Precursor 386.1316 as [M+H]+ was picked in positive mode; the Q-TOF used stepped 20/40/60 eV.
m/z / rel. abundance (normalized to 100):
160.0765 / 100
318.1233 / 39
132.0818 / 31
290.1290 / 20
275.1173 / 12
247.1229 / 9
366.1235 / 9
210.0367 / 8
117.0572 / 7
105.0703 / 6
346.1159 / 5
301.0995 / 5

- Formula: C20H17F2N3O3
- SMILES: CC(NC(=O)c1cc2c(OC(F)F)cccc2[nH]1)c1ccc2c(c1)CC(=O)N2
